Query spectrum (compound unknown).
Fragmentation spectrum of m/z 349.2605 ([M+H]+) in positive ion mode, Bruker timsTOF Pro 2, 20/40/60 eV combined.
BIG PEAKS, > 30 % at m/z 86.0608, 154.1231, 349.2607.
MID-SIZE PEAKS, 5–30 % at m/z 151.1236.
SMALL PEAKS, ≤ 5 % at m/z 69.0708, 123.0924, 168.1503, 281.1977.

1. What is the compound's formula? C19H32N4O2
2. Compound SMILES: Cc1nn(C)c(C)c1CC(C)NC(=O)C1COCCN1C1CCCC1
